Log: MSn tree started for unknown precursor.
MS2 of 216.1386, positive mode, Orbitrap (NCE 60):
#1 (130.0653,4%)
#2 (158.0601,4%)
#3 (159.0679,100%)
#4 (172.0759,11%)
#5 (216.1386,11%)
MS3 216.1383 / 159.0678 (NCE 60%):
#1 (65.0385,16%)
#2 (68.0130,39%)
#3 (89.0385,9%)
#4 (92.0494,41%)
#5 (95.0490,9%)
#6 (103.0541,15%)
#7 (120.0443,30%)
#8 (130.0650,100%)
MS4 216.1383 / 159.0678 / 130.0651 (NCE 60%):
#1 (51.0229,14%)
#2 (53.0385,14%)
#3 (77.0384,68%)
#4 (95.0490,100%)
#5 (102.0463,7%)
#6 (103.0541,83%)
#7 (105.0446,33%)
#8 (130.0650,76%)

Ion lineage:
C14H18NO+, minus C4H9 gives C10H9NO+, minus CHO gives C9H8N+
adduct	[M+H]+
formula	C14H17NO
class	Quinolines and derivatives
name	2-Pentyl-1H-quinolin-4-one
smiles	C(CCC)Cc1cc(=O)c2ccccc2[nH]1
